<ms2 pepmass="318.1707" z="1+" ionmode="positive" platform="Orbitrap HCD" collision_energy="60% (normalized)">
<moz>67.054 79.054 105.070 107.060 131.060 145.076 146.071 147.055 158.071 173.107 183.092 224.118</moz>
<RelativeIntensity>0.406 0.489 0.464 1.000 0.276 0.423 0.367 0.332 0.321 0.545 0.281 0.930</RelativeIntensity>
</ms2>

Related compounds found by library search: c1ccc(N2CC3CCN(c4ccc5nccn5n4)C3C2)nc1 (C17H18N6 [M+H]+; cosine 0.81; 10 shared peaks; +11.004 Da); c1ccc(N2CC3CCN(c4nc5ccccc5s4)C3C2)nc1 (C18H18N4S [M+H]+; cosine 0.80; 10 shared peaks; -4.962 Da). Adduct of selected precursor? [M+H]+. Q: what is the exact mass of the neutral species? 317.1640. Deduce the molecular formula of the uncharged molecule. C19H19N5. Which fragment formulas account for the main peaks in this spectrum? 224.118 C14H14N3+; 173.107 C11H13N2+; 145.076 C9H9N2+; 107.060 C6H7N2+; 79.054 C6H7+. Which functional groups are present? benzene ring; pyridine; pyrrolidine. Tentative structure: c1ccc(N2CC3CCN(c4cnc5ccccc5n4)C3C2)nc1.
